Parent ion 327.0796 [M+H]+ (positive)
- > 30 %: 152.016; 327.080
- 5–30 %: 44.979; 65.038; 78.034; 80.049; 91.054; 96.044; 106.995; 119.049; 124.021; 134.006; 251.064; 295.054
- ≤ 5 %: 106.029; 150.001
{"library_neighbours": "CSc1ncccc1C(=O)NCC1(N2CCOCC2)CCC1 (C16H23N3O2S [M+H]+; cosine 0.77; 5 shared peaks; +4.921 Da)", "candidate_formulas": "C17H14N2O3S (-0.6 ppm), C9H18N4O5S2 (+1.4 ppm), C17H11F5O (-2.1 ppm), C11H20Cl2N4OS (-3.6 ppm); 44 CHNOPSFCl formulas within 5 ppm", "formula": "C17H14N2O3S", "precursor_ion": "C17H15N2O3S+", "smiles": "c1ccc(C)cc1C(=O)Nc1c(C(=O)OC)sc2ncccc12", "name": "METHYL 3-(3-METHYLBENZAMIDO)THIENO[2,3-B]PYRIDINE-2-CARBOXYLATE", "instrument": "Orbitrap ID-X, MSn scans merged into one pseudo-MS2", "collision_energy": "NCE 20/40/45/60 merged"}
